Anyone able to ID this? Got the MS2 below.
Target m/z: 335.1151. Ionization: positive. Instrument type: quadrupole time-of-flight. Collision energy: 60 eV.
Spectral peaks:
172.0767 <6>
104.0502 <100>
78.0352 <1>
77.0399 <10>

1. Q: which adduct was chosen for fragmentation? [M+H]+
2. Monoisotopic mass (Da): 334.1066
3. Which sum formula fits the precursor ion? C18H15N4O3+
4. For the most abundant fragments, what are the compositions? 172.0767 C11H10NO+; 77.0399 C6H5+
5. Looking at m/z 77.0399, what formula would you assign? C6H5+
6. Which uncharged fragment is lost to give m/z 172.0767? C7H5N3O2
7. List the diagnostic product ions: 77.0399 = phenyl
8. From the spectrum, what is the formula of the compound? C18H14N4O3
9. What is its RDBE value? 14
10. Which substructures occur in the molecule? benzene ring, pyridine
11. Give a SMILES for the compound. Cc1oc(-c2ccccc2)nc1Cn1c(-c2ccccn2)noc1=O
12. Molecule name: 4-[(5-methyl-2-phenyl-1,3-oxazol-4-yl)methyl]-3-(pyridin-2-yl)-4,5-dihydro-1,2,4-oxadiazol-5-one
